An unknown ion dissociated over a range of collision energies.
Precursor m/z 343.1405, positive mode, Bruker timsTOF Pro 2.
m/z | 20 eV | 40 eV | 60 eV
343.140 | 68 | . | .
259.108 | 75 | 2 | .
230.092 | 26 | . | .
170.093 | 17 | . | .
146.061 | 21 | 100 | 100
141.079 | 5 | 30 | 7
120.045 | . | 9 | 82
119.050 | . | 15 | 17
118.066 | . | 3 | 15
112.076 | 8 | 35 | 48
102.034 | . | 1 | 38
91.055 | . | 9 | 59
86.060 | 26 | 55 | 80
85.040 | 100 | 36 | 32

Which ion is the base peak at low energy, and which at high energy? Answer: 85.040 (C3H5N2O+) and 146.061 (C9H8NO+), respectively.
adduct	[M+H]+
formula	C17H18N4O4
smiles	Cc1nnc(C2COCCN2C(=O)C(C)Oc2ccccc2C#N)o1
